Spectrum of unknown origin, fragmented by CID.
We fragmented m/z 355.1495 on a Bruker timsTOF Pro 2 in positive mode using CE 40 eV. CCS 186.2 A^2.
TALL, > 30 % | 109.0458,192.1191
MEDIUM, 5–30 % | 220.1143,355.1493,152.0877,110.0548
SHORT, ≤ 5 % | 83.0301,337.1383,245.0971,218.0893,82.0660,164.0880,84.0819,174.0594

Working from [M+H]+: M = 355.1495 - 1.0073 = 354.1422 Da.
75 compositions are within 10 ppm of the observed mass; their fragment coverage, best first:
C14H24F2N2O4S -0.7 ppm, 100%
C12H18F4N6O2 -1.4 ppm, 100%
C15H17F3N6O +1.8 ppm, 100%
C17H23FN2O3S +2.5 ppm, 100%
C17H23FN2O3S and C12H18F4N6O2 explain the fragments about equally well. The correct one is C17H23FN2O3S (+2.5 ppm, RDBE 7).
Proposed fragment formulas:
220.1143 C13H15FNO+, loss of C4H9NO2S
192.1191 C12H15FN+, loss of C5H9NO3S
152.0877 C9H11FN+, loss of C8H13NO3S
109.0458 C7H6F+, loss of C10H18N2O3S; fluorobenzyl
Fragment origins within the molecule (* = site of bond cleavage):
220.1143 *C(=O)C1CCCN(Cc2cccc(F)c2)C1
192.1191 *C1CCCN(Cc2cccc(F)c2)C1
109.0458 *Cc1cccc(F)c1
The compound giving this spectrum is N-(1,1-dioxo-1lambda6-thiolan-3-yl)-1-[(3-fluorophenyl)methyl]piperidine-3-carboxamide, C17H23FN2O3S, SMILES O=C(NC1CCS(=O)(=O)C1)C1CCCN(Cc2cccc(F)c2)C1.
